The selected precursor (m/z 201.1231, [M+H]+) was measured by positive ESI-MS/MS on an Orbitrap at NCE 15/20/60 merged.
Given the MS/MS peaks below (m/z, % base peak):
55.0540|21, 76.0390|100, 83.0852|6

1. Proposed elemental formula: C9H16N2O3
2. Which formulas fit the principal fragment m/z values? 83.0852 C6H11+, 76.0390 C2H6NO2+, 55.0540 C4H7+
3. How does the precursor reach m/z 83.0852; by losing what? C3H6N2O3
4. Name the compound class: Organic acids and derivatives / Carboxylic acids and derivatives
5. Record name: N-[(CYCLOHEXYLAMINO)CARBONYL]GLYCINE
6. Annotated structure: O=C(O)CNC(=O)NC1CCCCC1
